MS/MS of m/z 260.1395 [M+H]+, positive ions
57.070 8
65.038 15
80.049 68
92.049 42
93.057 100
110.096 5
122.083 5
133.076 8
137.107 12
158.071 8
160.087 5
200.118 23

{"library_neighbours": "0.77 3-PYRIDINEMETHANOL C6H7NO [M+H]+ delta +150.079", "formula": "C14H17N3O2", "fragments": "93.057 C6H7N+, 92.049 C6H6N+, 80.049 C5H6N+", "rdbe": "8", "smiles": "CC(C)(C)c1cc(C(=O)O)nn1Cc1cccnc1", "instrument": "Orbitrap ID-X", "collision_energy": "NCE 60"}
